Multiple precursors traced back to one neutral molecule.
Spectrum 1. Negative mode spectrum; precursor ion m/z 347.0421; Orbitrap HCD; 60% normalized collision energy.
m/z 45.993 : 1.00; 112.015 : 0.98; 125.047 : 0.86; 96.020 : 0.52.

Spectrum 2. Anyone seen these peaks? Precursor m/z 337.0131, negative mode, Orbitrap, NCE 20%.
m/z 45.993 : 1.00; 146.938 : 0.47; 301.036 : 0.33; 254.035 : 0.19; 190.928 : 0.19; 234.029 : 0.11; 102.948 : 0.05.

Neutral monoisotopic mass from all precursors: 302.0439 from 347.0421 as [M+HCOO]-; 302.0437 from 337.0131 as [M+Cl]-.
{"formula": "C8H7F5N4O3", "fragments": "from the [M+Cl]- precursor, 301.036 C8H6F5N4O3-, 254.035 C8H5F5N3O-, 234.029 C8H4F4N3O-, 45.993 NO2-", "smiles": "O=C(Cn1ccnc1[N+](=O)[O-])NCC(F)(F)C(F)(F)F", "name": "EF-5"}
